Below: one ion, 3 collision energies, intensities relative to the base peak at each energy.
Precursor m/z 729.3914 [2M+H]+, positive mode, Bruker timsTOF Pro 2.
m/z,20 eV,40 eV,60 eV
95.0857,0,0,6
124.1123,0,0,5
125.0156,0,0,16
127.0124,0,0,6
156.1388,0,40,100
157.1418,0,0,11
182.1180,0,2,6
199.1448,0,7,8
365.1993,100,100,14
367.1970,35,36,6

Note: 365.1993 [C20H30ClN2O2+] is the top peak at low CE, replaced by 156.1388 [C9H18NO+] once the energy is high.
1. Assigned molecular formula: C20H29ClN2O2
2. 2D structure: Clc1ccccc1C(NC(=O)N1CC(COC)(C2CCC2)C1)C(C)C
